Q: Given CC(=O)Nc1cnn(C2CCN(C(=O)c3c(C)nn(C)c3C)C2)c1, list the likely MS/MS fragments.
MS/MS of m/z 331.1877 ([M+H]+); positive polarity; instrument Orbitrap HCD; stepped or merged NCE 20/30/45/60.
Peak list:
134.071 = 2.1
137.071 = 100.0
161.082 = 2.3
175.098 = 2.9
216.124 = 8.5
285.146 = 5.7
331.187 = 26.1
